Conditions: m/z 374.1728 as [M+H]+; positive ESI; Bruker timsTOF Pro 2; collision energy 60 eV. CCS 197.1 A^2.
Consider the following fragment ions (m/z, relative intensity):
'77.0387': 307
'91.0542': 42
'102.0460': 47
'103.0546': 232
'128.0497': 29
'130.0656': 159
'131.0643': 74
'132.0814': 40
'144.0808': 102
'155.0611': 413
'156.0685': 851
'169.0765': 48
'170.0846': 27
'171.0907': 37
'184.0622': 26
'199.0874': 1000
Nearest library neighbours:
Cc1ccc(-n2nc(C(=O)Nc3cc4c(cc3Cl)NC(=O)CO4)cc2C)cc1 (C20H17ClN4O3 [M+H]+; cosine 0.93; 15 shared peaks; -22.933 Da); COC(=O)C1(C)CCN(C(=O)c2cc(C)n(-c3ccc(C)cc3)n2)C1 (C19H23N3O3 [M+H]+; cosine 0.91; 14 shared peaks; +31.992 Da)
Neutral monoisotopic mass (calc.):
373.1651
Which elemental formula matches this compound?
C20H19N7O
What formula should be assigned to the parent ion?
C20H20N7O+
Are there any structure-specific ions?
91.0542 = benzyl/tropylium, 77.0387 = phenyl
SMILES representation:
n1c(C(=O)NC(c2ccccc2)c2nnn[nH]2)cc(C)n1-c1ccc(C)cc1
